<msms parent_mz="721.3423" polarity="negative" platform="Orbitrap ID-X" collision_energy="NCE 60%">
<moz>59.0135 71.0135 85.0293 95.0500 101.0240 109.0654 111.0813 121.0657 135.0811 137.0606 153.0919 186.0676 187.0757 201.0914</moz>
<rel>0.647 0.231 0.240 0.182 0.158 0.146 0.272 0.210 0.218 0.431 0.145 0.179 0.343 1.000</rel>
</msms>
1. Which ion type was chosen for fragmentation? [M+HCOO]-
2. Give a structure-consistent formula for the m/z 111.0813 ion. C7H11O-
3. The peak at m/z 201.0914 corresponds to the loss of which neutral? C24H40O12
4. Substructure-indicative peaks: 59.0135 = acetate or sugar cross-ring ion
5. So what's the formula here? C36H52O12
6. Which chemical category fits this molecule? Steroids and steroid derivatives / Steroidal glycosides
7. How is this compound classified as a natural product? Terpenoids; Triterpenoids; Cucurbitane triterpenoids
8. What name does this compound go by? Cucurbitacine I glucoside
9. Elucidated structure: CC(C)(O)C=CC(=O)C(C)(O)C1C(O)CC2(C)C3CC=C4C(C=C(OC5OC(CO)C(O)C(O)C5O)C(=O)C4(C)C)C3(C)C(=O)CC12C
